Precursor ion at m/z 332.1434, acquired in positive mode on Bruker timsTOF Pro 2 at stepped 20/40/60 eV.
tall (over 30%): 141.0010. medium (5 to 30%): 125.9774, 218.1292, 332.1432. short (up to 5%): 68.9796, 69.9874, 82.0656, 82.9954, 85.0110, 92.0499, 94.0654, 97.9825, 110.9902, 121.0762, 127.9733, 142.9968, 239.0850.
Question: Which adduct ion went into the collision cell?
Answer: [M+H]+
Question: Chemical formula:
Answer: C17H21N3O2S
Question: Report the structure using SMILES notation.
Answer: O=C(c1sccc1OC)N(Cc1cccnc1)CC1CCNC1
